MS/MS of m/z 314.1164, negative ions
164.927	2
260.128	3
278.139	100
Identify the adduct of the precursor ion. [M+Cl]-. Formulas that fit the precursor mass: C15H21NO4 (-0.2 ppm), C8H21N7O2S (-2.7 ppm), C10H22ClN5O2 (+2.9 ppm), C12H22FNO5 (-4.3 ppm), C8H18F5N5 (-4.4 ppm); 8 CHNOPSFCl formulas within 5 ppm. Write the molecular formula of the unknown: C15H21NO4. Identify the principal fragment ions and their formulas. 278.139 C15H20NO4-. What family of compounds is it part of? Benzenoids > Benzene and substituted derivatives > Benzoic acids and derivatives. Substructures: carboxylic acid, amide, phenol, benzene ring, long alkyl chain. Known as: Salcaprozic acid. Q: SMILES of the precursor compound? O=C(O)CCCCCCCNC(=O)c1ccccc1O. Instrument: Orbitrap ID-X. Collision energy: 20% (normalized).
